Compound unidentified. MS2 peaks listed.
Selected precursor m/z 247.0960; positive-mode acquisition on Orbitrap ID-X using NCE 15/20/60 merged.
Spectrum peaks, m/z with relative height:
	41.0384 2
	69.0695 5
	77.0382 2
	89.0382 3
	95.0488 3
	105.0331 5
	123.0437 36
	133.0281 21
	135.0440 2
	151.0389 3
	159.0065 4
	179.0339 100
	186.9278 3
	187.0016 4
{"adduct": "[M+H]+", "formula": "C14H14O4", "smiles": "c1(=O)ccc2cc(O)c(OCC=C(C)C)cc2o1", "name": "Prenyletin", "reported_from": "Pterocaulon polystachyum, Haplopappus multifolius, Bupleurum fruticosum and 2 more"}
